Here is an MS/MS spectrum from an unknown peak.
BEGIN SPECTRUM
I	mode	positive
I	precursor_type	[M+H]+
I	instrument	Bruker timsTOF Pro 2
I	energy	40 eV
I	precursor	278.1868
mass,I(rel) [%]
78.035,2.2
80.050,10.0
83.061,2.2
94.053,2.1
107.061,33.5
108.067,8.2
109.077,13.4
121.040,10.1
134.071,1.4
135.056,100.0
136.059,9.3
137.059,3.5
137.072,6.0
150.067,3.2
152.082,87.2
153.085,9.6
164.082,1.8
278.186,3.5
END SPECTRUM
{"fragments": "152.082 C7H10N3O+; 150.067 C7H8N3O+; 137.072 C7H9N2O+; 135.056 C7H7N2O+; 121.040 C6H5N2O+; 109.077 C6H9N2+; 107.061 C6H7N2+; 80.050 C5H6N+", "formula": "C15H23N3O2", "rdbe": "6", "smiles": "C1COCCC1C(CC)NC(=O)c1ccc(NC)nc1"}
